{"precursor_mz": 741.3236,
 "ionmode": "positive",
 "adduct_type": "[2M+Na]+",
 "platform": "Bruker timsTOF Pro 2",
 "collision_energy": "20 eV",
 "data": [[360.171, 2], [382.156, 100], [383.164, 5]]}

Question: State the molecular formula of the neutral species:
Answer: C19H25N3O2S
Question: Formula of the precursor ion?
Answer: C38H50N6NaO4S2+
Question: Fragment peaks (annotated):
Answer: 382.156 C19H25N3NaO2S+
